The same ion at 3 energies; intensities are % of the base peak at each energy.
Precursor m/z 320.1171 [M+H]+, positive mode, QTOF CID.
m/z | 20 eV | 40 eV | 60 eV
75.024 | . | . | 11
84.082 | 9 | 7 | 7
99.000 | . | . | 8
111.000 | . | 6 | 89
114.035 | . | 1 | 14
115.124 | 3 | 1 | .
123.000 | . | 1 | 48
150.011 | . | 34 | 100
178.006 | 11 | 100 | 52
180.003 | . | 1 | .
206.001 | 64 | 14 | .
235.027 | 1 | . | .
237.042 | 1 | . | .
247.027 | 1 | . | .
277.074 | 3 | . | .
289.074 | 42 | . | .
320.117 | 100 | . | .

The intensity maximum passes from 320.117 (C16H19ClN3O2+) at low energy to 150.011 (C8H5ClN+) at high energy.
1. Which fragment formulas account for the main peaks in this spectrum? 289.074 C15H14ClN2O2+; 206.001 C10H5ClNO2+; 178.006 C9H5ClNO+; 150.011 C8H5ClN+; 114.035 C8H4N+; 111.000 C6H4Cl+; 75.024 C6H3+
2. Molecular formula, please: C16H18ClN3O2
3. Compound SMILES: CNC1CCN(C(=O)c2conc2-c2ccc(Cl)cc2)CC1
